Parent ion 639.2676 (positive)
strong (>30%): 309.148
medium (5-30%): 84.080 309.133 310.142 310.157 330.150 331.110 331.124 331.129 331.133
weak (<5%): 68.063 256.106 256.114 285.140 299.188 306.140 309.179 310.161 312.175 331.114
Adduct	[2M+Na]+
Formula	C16H16N6O
Smiles	Cc1cc(C)n(-c2ccc(C(=O)Nc3ccc(N)nc3)cn2)n1
Instrument	Bruker timsTOF Pro 2
Collision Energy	20/40/60 eV combined
